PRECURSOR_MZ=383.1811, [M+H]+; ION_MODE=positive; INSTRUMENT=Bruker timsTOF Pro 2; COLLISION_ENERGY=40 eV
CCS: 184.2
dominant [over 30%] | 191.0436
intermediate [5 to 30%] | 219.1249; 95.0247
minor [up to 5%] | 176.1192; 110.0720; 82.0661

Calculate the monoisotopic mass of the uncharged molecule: 382.1729
Assign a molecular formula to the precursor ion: C17H22F3N6O+
Which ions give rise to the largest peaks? 219.1249 C11H15N4O+; 191.0436 C7H6F3N2O+; 95.0247 C4H3N2O+
Which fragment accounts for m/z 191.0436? C7H6F3N2O+
Mass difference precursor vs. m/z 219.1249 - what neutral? C6H7F3N2
Empirical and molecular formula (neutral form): C17H21F3N6O
Degrees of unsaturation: 9
Structural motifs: amide; piperidine; pyrazole; trifluoromethyl
Give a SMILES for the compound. c1nnc(C2CCN(C(=O)c3cnn(CCC(F)(F)F)c3)CC2)n1C1CC1
